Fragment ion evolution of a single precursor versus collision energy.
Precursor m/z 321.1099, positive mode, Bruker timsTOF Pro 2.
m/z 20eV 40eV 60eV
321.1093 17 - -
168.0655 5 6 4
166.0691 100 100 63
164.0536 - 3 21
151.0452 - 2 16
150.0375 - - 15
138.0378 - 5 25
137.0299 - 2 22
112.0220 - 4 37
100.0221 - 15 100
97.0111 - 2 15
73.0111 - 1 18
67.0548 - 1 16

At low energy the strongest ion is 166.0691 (C9H12NS+), but at high energy 100.0221 (C4H6NS+) outgrows it.
What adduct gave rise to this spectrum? [M+H]+. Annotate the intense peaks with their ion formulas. 166.0691 C9H12NS+, 164.0536 C9H10NS+, 151.0452 C8H9NS+, 150.0375 C8H8NS+, 138.0378 C7H8NS+, 137.0299 C7H7NS+, 112.0220 C5H6NS+, 100.0221 C4H6NS+. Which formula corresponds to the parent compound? C16H20N2OS2. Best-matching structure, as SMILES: C(CC(=O)NC1(c2nc(C)cs2)CCCC1)c1ccsc1.
